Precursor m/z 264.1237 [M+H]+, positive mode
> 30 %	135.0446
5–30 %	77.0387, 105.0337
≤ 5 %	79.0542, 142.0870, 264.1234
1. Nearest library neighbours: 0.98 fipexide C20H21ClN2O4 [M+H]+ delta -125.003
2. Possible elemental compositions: C14H17NO4 (+2.5 ppm), C12H19F2NOS (+3.4 ppm), C5H16F3N7S (+9.2 ppm); 15 CHNOPSFCl formulas within 10 ppm
3. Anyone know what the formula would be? C14H17NO4
4. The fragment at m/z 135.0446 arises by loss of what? C6H11NO2
5. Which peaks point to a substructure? 135.0446 = methylenedioxybenzyl or methoxybenzoyl; 77.0387 = phenyl
6. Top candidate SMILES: CN(Cc1ccc2c(c1)OCO2)C(=O)C1CCCO1
7. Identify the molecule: N-[(1,3-dioxaindan-5-yl)methyl]-N-methyloxolane-2-carboxamide
8. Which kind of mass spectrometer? Bruker timsTOF Pro 2
9. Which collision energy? 20/40/60 eV combined
10. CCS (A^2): 157.6
